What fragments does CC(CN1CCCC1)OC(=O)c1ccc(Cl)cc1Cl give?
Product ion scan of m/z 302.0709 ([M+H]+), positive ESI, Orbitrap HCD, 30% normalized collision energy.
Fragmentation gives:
112.1119 ... 100 [C7H14N+]
172.9556 ... 23 [C7H3Cl2O+]
230.9976 ... 20 [C10H9Cl2O2+]
302.0713 ... 8 [C14H18Cl2NO2+]
